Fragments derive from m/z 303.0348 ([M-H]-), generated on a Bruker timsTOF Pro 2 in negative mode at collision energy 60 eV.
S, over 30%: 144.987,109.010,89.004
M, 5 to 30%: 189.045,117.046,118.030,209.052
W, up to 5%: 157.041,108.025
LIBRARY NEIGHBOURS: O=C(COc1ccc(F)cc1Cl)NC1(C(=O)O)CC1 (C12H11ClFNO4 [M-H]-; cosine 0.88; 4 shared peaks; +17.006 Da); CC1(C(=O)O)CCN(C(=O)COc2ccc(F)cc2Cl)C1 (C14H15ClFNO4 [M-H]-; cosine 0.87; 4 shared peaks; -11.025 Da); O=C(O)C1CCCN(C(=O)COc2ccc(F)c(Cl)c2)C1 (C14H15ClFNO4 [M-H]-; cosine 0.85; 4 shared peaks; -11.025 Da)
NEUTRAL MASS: 304.0415
FORMULA: C15H10ClFN2O2
GROUPS: amide; nitrile; benzene ring; aryl fluoride; aryl chloride
SMILES: N#Cc1ccc(NC(=O)COc2ccc(F)cc2Cl)cc1
